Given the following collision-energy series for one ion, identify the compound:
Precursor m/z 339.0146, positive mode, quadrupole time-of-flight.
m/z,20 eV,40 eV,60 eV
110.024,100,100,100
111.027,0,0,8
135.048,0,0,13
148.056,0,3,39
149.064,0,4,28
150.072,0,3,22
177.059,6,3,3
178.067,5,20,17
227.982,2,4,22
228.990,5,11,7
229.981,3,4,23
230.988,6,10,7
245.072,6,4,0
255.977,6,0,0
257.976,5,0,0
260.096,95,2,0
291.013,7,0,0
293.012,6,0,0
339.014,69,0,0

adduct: [M+H]+
fragments: 260.096 C14H13FN2O2+, 228.990 C9H9BrFN+, 227.982 C9H8BrFN+, 178.067 C10H9FNO+, 150.072 C9H9FN+, 149.064 C9H8FN+, 148.056 C9H7FN+, 110.024 C5H4NO2+
formula: C14H12BrFN2O2
smiles: Cc1cc(C(=O)N2CCCc3cc(Br)cc(F)c32)no1
